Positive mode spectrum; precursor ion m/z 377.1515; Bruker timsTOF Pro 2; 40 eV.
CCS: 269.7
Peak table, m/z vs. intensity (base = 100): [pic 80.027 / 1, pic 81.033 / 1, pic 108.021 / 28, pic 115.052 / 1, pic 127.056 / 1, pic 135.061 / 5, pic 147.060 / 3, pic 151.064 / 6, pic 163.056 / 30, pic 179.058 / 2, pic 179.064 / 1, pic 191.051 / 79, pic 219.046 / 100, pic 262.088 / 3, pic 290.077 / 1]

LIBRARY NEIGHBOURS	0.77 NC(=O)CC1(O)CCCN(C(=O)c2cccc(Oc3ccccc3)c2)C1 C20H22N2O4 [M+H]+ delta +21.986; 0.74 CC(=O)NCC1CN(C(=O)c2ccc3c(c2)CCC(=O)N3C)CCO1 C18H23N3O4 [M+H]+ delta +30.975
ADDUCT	[M+H]+
FORMULA	C19H21FN2O5
PRECURSOR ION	C19H22FN2O5+
NAME	5-[(4-fluorophenoxy)methyl]-N-methyl-N-[2-(morpholin-4-yl)-2-oxoethyl]furan-2-carboxamide
SMILES	CN(CC(=O)N1CCOCC1)C(=O)c1ccc(COc2ccc(F)cc2)o1
